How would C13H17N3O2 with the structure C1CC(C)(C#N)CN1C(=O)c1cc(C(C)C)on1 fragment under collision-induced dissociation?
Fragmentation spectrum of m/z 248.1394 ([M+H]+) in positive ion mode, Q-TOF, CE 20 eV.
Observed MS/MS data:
- +++ 30-100%: 137.0715 [C7H9N2O+],138.0554 [C7H8NO2+],248.1403 [C13H18N3O2+]
- ++ 5-30%: 94.0653 [C6H8N+]
CCS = 160.7
